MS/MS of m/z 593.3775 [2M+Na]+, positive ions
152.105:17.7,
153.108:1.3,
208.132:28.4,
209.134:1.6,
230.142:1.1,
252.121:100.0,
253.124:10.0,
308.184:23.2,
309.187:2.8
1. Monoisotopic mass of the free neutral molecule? 285.1940
2. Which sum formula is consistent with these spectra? C15H27NO4
3. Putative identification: tert-butyl 3-(3-methoxy-4-methylpiperidin-1-yl)-2-methyl-3-oxopropanoate
4. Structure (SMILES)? COC1CN(C(=O)C(C)C(=O)OC(C)(C)C)CCC1C
5. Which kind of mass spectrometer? Bruker timsTOF Pro 2
6. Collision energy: 40 eV
7. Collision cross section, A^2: 242.7
